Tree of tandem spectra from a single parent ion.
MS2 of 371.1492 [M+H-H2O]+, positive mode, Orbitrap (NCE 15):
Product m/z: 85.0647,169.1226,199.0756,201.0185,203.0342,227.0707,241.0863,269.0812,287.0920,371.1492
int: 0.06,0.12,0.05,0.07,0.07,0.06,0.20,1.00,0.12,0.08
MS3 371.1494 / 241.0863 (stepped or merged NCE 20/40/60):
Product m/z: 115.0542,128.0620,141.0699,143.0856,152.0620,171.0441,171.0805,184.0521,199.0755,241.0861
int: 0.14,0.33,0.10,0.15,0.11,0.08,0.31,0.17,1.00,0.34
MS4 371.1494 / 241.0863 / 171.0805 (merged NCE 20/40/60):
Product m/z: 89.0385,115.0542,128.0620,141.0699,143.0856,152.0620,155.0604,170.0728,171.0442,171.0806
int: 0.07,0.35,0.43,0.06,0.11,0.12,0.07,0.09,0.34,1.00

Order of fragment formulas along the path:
C21H23O6+, minus C6H10O3 gives C15H13O3+
Formula	C21H24O7
Name	Heraclenol 2'-O-isovalerate
Smiles	CC(C)CC(=O)OC(COc1c2occc2cc2ccc(=O)oc12)C(C)(C)O
